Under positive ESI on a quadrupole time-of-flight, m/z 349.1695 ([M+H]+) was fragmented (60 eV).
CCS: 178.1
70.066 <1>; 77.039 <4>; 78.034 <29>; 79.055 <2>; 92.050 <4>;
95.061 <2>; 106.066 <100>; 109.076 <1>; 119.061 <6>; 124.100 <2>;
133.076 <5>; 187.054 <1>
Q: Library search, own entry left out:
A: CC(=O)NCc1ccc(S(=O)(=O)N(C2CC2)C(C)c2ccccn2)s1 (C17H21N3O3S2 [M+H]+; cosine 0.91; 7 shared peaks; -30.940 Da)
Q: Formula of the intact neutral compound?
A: C17H24N4O2S
Q: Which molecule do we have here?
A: N-cyclopropyl-1-ethyl-3,5-dimethyl-N-[1-(pyridin-2-yl)ethyl]-1H-pyrazole-4-sulfonamide
Q: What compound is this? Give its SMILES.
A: C(C)(c1ccccn1)N(C1CC1)S(=O)(=O)c1c(C)nn(CC)c1C
